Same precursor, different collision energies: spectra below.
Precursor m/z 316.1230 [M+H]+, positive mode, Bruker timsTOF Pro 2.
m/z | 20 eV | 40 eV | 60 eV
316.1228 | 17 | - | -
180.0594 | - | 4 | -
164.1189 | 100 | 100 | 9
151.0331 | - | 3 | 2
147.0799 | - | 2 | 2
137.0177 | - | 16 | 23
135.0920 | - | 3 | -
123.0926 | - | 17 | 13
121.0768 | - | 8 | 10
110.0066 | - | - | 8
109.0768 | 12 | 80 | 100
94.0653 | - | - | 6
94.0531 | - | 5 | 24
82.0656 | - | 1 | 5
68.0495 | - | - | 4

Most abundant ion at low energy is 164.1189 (C9H14N3+); at high energy it is 109.0768 (C6H9N2+).
Key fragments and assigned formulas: 164.1189 C9H14N3+; 137.0177 C6H5N2S+; 123.0926 C7H11N2+; 121.0768 C7H9N2+; 109.0768 C6H9N2+; 94.0531 C5H6N2+. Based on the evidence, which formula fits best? C15H17N5OS. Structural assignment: CC(c1nc(-c2cccs2)no1)N1CCc2c(ncn2C)C1.
